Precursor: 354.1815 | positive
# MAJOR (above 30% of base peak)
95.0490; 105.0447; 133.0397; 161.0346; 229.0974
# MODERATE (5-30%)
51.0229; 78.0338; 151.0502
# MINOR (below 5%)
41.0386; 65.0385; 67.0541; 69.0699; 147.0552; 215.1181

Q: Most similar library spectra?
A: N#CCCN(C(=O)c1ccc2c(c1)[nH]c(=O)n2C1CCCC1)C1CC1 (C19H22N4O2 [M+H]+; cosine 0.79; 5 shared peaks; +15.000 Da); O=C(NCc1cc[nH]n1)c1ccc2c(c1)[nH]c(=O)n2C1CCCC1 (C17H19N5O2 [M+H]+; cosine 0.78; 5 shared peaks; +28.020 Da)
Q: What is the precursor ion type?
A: [M+H]+
Q: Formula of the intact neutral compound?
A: C20H23N3O3
Q: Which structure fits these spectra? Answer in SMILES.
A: Cc1ccoc1CN(C)C(=O)c1ccc2c(c1)[nH]c(=O)n2C1CCCC1
Q: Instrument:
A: Orbitrap ID-X, MSn scans merged into one pseudo-MS2
Q: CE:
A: merged NCE 15/20/30/40/60
